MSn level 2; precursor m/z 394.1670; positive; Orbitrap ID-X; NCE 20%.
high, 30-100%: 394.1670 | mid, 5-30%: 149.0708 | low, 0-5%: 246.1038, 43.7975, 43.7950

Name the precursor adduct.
[M+H]+
Candidate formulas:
C13H30ClF2N5S2 (-0.5 ppm), C14H28N5O4PS (-0.6 ppm), C21H20FN5O2 (-1.0 ppm), C16H28F5NS2 (+3.5 ppm); 51 CHNOPSFCl formulas within 5 ppm
Top-ranked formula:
C21H20FN5O2
Translate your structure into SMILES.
n1cnc(N2CCN(C(=O)c3ccccn3)CC2)c(F)c1-c1ccc(OC)cc1
